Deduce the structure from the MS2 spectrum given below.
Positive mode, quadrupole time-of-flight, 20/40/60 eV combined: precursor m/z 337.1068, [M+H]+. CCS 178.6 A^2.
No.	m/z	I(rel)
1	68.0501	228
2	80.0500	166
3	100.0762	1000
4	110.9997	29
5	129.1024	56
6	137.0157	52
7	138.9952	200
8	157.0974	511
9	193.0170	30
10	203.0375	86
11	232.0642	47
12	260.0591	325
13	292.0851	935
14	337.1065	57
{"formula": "C15H17ClN4O3", "smiles": "COC1CC(C(N)=O)N(Cc2nnc(-c3ccccc3Cl)o2)C1", "name": "(2S,4S)-1-{[5-(2-chlorophenyl)-1,3,4-oxadiazol-2-yl]methyl}-4-methoxypyrrolidine-2-carboxamide"}
